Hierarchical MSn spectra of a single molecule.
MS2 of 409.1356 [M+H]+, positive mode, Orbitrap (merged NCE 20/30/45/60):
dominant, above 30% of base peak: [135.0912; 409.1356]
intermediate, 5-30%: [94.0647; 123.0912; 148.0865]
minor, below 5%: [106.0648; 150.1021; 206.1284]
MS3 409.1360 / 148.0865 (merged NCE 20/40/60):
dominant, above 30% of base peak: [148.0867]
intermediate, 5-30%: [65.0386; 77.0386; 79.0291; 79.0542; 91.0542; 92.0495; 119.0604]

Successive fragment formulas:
C18H25N4O3S2+, minus C10H15NO3S2 gives C8H10N3+
Question: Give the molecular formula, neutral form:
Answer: C18H24N4O3S2
Question: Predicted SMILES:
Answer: CN(C)c1ccc(CNC(=O)C2CCN(S(=O)(=O)c3cccs3)CC2)cn1
